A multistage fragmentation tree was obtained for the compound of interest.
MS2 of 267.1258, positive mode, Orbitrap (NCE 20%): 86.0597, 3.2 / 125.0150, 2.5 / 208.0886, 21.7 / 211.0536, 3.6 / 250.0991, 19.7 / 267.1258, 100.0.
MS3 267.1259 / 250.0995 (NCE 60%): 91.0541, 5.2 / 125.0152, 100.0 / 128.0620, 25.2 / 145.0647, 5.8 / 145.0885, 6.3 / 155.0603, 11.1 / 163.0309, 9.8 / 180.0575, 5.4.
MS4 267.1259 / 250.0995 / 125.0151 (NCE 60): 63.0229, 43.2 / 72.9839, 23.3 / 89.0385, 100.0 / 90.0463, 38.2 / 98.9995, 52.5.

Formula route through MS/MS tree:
C14H20ClN2O+, minus H3N gives C14H17ClNO+, minus C7H11NO gives C7H6Cl+
- So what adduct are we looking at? [M+H]+
- Which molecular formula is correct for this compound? C14H19ClN2O
- Suggested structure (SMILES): N1CCC(NC(C)=O)CC1Cc1ccc(Cl)cc1
